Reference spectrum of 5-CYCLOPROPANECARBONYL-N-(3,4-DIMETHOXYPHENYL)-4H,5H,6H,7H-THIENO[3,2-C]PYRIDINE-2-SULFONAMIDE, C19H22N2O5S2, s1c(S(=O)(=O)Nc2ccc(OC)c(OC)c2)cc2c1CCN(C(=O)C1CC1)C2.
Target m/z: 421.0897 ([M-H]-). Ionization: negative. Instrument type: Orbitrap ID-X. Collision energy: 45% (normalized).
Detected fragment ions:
85.0288  8
101.0237  19
206.0633  51 "C11H12NOS-"
220.0430  3
250.0526  4
270.0253  26 "C11H12NO3S2-"
300.0685  13
327.0795  5
363.0464  4 "C16H15N2O4S2-"
390.9836  3
391.0417  100 "C17H15N2O5S2-"
406.0654  15 "C18H18N2O5S2-"
